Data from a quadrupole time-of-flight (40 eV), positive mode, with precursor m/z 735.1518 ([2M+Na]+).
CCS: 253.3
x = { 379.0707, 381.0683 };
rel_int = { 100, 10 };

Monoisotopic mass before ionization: 356.0806. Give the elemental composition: C16H15F3N2O2S.
